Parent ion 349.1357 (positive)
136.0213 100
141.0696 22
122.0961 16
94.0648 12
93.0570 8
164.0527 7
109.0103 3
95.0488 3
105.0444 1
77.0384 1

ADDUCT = [M+H]+
FORMULA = C21H20N2OS
PRECURSOR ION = C21H21N2OS+
SMILES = CCN(C(=S)NC(=O)Cc1cccc2ccccc12)c1ccccc1
NAME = N-ethyl-N'-(1-naphthylacetyl)-N-phenylthiourea
INSTRUMENT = Orbitrap ID-X
COLLISION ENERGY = NCE 60%
